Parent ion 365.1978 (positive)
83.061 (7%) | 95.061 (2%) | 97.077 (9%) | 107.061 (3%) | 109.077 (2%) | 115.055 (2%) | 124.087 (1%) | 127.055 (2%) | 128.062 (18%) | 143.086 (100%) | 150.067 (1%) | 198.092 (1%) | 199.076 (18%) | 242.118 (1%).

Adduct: [M+H]+
Neutral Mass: 364.1899
Candidate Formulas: C18H33FO2S2 (-0.2 ppm), C21H24N4O2 (+1.6 ppm), C17H29FO7 (+2.2 ppm), C18H34ClO3P (-7.9 ppm); 50 CHNOPSFCl formulas within 10 ppm
Formula: C21H24N4O2
Precursor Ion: C21H25N4O2+
Smiles: CCc1ccc(-c2ccc(C(=O)N3CCNCC3c3nccn3C)o2)cc1
Instrument: Bruker timsTOF Pro 2
Collision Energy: 60 eV
Ccs: 196.4
